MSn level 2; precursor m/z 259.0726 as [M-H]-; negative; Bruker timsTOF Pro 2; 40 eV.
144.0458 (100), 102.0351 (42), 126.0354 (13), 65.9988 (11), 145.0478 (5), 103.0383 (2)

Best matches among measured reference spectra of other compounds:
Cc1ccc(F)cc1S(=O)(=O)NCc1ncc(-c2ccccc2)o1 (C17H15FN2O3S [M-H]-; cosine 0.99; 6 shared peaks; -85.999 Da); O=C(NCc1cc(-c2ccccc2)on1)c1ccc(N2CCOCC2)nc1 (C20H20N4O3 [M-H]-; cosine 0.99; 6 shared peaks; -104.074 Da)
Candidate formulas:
C13H12N2O4 (+0.7 ppm), C13H18ClFS (-1.2 ppm), C10H13FN2O5 (-3.7 ppm), C7H13N6O3P (+4.6 ppm), C10H19ClF2OS (-5.6 ppm); 27 CHNOPSFCl formulas within 10 ppm
Based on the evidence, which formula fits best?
C13H12N2O4
Top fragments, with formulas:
144.0458 C9H6NO-, 126.0354 C9H4N-, 65.9988 C3NO-
Propose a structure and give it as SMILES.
CC(NC(=O)c1cc(-c2ccccc2)on1)C(=O)O
